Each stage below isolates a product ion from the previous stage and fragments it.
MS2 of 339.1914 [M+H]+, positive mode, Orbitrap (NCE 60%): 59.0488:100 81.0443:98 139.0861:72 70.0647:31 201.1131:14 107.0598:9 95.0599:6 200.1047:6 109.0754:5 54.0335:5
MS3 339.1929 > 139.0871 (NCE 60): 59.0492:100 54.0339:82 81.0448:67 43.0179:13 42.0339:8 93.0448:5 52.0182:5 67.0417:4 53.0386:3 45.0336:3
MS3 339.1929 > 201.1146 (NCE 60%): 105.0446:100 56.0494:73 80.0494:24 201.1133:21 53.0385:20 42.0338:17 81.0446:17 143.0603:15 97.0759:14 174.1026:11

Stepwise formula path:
C18H23N6O+ -(C11H12N4)-> C7H11N2O+
C18H23N6O+ -(C7H10N2O)-> C11H13N4+
{"formula": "C18H22N6O", "smiles": "c1(NCc2cnn(CCOC)c2)nc(-c2cccnc2)nc(C)c1C"}
